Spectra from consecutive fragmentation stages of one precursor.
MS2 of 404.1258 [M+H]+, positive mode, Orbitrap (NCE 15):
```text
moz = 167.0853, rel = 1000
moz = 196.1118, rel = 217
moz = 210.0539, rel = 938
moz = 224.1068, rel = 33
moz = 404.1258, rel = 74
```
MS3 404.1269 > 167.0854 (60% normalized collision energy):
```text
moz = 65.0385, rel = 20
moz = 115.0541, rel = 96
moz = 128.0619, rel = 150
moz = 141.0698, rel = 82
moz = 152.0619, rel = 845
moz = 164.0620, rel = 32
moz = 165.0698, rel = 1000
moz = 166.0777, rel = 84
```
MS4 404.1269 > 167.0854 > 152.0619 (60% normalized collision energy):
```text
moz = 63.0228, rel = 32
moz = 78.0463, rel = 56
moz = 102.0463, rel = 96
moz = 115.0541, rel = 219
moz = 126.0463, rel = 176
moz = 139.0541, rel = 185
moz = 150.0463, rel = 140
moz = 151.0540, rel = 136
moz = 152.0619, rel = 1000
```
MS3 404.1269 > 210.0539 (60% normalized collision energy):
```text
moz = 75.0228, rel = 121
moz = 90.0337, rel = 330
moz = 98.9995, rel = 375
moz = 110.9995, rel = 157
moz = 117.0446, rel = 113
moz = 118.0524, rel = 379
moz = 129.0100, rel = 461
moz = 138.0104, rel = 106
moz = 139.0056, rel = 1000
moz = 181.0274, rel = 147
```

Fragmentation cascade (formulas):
C22H19ClN5O+ -(C9H8ClN5O)-> C13H11+ -(CH3)-> C12H8+
C22H19ClN5O+ -(C14H10O)-> C8H9ClN5+
1. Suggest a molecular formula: C22H18ClN5O
2. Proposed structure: O=C(NCc1nnnn1-c1ccc(Cl)cc1)C(c1ccccc1)c1ccccc1
